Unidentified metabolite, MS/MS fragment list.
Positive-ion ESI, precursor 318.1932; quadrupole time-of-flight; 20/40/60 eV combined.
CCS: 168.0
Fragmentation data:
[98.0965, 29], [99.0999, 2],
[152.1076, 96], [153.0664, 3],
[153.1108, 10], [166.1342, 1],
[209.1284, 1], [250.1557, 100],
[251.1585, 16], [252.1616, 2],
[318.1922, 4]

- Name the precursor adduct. [M+H]+
- Deduce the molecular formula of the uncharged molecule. C16H23N5O2
- Please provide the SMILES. Cc1noc(CCCC(=O)N2CCCCC2Cn2cccn2)n1
